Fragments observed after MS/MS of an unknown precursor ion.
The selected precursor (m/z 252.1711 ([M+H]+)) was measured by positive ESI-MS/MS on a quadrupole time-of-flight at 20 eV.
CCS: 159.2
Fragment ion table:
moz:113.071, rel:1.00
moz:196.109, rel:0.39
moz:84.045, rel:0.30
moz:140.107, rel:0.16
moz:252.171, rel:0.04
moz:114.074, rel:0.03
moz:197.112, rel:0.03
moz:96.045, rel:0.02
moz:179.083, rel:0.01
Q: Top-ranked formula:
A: C13H21N3O2
Q: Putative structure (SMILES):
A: C=C1CN(C(=O)NC2CC(=O)N(C(C)(C)C)C2)C1
